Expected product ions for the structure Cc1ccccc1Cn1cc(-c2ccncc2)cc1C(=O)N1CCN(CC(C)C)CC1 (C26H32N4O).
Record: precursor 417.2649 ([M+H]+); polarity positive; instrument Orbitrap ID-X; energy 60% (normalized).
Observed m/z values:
105.070 100
275.118 64
260.094 20
171.055 11
113.071 4
274.110 4
